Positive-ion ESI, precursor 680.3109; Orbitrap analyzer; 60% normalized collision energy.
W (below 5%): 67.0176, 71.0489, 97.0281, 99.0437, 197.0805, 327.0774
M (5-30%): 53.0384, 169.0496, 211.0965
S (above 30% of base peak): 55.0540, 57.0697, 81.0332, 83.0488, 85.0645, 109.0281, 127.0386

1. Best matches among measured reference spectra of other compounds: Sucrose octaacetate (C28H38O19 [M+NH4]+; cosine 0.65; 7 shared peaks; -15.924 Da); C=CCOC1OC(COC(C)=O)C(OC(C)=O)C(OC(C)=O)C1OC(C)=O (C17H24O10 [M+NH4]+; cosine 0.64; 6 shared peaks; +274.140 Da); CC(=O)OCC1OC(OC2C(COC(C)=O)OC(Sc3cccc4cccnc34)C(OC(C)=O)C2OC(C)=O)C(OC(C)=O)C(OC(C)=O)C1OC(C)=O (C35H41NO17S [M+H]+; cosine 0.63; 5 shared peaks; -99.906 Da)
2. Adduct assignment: [M+NH4]+
3. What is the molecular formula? C30H46O16
4. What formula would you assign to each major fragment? 109.0281 C6H5O2+; 85.0645 C5H9O+; 83.0488 C5H7O+; 81.0332 C5H5O+; 57.0697 C4H9+
5. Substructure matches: ester, alcohol, glycoside
6. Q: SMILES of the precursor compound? CC=C(C)C(=O)OC1C(OC2(COC(=O)CC(C)C)OC(COC(=O)C(C)C)C(OC(C)=O)C2O)OC(COC(C)=O)C(O)C1O
